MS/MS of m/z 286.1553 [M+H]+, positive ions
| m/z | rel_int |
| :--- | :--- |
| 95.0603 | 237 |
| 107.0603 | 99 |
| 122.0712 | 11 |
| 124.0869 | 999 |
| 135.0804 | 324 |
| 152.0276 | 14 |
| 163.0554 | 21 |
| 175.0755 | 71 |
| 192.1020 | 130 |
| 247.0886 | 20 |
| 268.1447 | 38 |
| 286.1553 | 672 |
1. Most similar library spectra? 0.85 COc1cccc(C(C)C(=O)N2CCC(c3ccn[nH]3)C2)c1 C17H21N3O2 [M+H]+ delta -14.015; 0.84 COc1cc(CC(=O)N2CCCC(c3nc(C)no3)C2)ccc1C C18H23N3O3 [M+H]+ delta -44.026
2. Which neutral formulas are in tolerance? C7H21FN7O2P (+0.7 ppm), C16H19N3O2 (+1.0 ppm), C9H19N9S (-1.4 ppm), C13H20FN3O3 (-3.0 ppm), C14H24NO3P (-4.8 ppm); 11 CHNOPSFCl formulas within 5 ppm
3. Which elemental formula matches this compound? C16H19N3O2
4. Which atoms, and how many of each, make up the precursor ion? C16H20N3O2+
5. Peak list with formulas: 135.0804 C9H11O+, 124.0869 C6H10N3+, 95.0603 C5H7N2+
6. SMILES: COc1cccc(C(C)C(=O)N2CCc3[nH]ncc3C2)c1
7. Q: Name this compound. 2-(3-methoxyphenyl)-1-{1H,4H,5H,6H,7H-pyrazolo[4,3-c]pyridin-5-yl}propan-1-one
8. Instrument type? Orbitrap ID-X
9. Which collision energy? NCE 20
